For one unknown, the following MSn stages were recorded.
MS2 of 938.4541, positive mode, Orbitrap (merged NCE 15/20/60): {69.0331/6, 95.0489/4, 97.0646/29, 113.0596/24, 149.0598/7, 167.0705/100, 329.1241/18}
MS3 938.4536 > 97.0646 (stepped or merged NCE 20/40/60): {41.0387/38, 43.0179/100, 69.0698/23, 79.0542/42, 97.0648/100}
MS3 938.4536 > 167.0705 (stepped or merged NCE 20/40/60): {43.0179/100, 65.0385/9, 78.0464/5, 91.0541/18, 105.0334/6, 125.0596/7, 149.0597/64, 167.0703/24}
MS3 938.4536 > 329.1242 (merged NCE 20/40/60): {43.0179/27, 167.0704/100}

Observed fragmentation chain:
C50H68NO16+ -(C44H59NO15)-> C6H9O+
C50H68NO16+ -(C41H57NO13)-> C9H11O3+
So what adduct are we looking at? [M+NH4]+. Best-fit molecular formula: C50H64O16. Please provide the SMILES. COc1cccc(C)c1C(=O)OC1CC(OC2C(O)CC(OC3CCCC4C3C=CC3CCCCC=CC5C=C(C(=O)O)C(C)CC56OC(=O)C(=C6O)OC(=O)C34C)OC2C)OC(C)C1O. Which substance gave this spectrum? Deschlorothricin.
